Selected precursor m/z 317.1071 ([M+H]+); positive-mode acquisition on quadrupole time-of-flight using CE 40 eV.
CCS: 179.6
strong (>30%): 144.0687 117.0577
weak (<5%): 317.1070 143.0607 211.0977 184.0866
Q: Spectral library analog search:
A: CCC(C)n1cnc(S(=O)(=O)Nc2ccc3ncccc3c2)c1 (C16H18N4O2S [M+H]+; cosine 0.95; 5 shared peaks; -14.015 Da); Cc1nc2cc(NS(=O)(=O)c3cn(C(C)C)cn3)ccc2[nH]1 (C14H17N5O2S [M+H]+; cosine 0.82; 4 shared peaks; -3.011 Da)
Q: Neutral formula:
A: C15H16N4O2S
Q: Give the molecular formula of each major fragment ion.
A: 144.0687 C9H8N2+; 143.0607 C9H7N2+
Q: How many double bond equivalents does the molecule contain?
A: 10
Q: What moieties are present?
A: aniline nitrogen; sulfonamide; benzene ring; pyridine; imidazole
Q: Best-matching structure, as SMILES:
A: CC(C)n1cnc(S(=O)(=O)Nc2ccc3ncccc3c2)c1
